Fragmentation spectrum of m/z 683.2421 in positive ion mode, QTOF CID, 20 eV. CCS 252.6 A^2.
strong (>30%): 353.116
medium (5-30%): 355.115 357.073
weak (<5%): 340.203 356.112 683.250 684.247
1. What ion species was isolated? [2M+Na]+
2. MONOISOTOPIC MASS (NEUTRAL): 330.1263
3. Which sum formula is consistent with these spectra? C15H18N6OS
